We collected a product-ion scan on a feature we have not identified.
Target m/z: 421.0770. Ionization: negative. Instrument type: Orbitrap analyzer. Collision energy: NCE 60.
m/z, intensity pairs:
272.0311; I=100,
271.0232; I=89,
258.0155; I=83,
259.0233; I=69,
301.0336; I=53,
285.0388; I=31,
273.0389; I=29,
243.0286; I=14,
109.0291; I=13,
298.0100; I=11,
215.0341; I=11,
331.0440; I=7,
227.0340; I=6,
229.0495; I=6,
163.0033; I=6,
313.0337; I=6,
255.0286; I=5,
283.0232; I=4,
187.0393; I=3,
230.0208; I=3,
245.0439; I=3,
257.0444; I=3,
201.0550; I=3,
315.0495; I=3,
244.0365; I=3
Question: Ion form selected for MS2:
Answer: [M-H]-
Question: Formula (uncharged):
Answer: C19H18O11
Question: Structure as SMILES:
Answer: O=c1c2cc(O)c(O)cc2oc2cc(O)c(C3OC(CO)C(O)C(O)C3O)c(O)c12
Question: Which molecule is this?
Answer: Mangiferin
